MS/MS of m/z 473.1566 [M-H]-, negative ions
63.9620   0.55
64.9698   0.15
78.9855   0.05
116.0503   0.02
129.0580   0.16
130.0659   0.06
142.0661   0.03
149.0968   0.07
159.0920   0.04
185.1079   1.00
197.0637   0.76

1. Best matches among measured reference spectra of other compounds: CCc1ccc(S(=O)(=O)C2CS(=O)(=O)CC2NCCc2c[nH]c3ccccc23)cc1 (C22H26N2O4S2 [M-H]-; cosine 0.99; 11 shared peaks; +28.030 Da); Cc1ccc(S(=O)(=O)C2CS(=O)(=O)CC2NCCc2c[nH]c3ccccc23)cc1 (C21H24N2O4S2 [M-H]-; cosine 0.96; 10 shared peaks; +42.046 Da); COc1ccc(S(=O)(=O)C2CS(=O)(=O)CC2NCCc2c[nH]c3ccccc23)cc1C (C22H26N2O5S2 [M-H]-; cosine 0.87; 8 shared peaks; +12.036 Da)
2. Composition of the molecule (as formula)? C24H30N2O4S2
3. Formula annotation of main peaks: 197.0637 C10H13O2S-; 185.1079 C12H13N2-; 129.0580 C9H7N-; 64.9698 HO2S-; 63.9620 O2S-
4. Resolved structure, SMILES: CC(C)(C)c1ccc(S(=O)(=O)C2CS(=O)(=O)CC2NCCc2c[nH]c3ccccc23)cc1
5. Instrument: Orbitrap ID-X
6. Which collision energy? NCE 60
